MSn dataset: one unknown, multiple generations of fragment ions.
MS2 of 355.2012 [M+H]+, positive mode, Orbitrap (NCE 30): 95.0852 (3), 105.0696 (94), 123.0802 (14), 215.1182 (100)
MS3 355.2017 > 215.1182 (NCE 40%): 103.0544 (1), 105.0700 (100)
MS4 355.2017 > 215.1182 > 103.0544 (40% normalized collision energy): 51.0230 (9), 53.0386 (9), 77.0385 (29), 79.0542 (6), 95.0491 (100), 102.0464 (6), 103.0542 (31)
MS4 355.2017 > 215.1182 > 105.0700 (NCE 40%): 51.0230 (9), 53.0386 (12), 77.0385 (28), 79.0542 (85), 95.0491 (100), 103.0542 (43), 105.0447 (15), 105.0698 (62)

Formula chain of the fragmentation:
C21H27N2O3+ -(C8H12O2)-> C13H15N2O+ -(C5H8N2O)-> C8H7+
C21H27N2O3+ -(C8H12O2)-> C13H15N2O+ -(C5H6N2O)-> C8H9+
FORMULA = C21H26N2O3
SMILES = c1cc(C)ccc1Cn1cccc(NC(=O)CC2(O)CCCCC2)c1=O
